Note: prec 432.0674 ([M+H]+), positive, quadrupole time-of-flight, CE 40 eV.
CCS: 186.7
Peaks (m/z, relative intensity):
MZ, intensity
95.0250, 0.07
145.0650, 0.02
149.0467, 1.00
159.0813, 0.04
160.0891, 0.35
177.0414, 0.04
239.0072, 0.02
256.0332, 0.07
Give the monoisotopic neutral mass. 431.0593
Parent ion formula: C18H19BrN5O3+
Which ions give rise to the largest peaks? 256.0332 C11H15BrNO+; 177.0414 C7H5N4O2+; 159.0813 C11H11O+; 149.0467 C6H5N4O+
Calculated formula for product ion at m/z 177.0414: C7H5N4O2+
Determine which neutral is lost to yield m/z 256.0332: C7H4N4O2
Which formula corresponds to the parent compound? C18H18BrN5O3
What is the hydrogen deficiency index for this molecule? 12
Groups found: amide; methoxy; benzene ring; pyrrolidine; pyrazole; aryl bromide
Connectivity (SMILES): COc1ccc(Br)cc1C1CCCN1C(=O)Cn1ncn2nccc2c1=O
